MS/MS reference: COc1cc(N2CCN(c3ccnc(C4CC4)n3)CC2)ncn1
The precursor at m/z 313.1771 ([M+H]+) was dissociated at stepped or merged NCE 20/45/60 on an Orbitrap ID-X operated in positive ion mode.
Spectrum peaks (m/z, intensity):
68.0492|2 70.0648|2 95.0601|4 96.0441|4 109.0757|14 111.0550|5 119.0602|2 135.0916|2 137.0707|29 152.0814|8 162.1024|17 178.0974|61 188.1181|3 243.1127|2 313.1772|100
